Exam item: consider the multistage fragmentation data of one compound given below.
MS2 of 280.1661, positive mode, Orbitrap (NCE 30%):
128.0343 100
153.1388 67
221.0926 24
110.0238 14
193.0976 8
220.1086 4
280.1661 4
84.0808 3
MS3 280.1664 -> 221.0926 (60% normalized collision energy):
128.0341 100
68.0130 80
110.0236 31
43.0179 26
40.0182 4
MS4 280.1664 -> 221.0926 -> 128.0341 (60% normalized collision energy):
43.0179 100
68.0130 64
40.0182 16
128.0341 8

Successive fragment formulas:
C14H22N3O3+ -(C3H9N)-> C11H13N2O3+
- Adduct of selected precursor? [M+H]+
- MolecularFormula: C14H21N3O3
- Proposed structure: CCCNC(=O)C1CCCN(C(=O)c2ncoc2C)C1
- Name: 1-(5-methyl-1,3-oxazole-4-carbonyl)-N-propylpiperidine-3-carboxamide
